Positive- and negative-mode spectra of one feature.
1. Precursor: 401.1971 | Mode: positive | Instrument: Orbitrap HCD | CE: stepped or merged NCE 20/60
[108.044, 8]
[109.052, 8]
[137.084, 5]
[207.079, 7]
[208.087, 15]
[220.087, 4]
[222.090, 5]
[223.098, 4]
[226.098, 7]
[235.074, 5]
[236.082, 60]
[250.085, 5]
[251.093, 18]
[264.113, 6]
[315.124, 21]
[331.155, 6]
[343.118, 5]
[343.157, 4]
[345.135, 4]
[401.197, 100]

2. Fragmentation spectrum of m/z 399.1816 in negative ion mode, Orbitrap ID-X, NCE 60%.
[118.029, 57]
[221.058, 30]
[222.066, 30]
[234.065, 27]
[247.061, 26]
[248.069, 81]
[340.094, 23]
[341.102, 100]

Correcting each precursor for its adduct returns 400.1898 from 401.1971 as [M+H]+; 400.1889 from 399.1816 as [M-H]-.
From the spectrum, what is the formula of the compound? C24H24N4O2. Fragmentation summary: from the [M-H]- precursor, 341.102 C20H13N4O2-; 248.069 C14H8N4O-; 247.061 C14H7N4O-; 234.065 C14H8N3O-; 118.029 C7H4NO-. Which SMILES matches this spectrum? CCOc1ccc(Nc2nc3ccccc3nc2Nc2ccc(OCC)cc2)cc1.
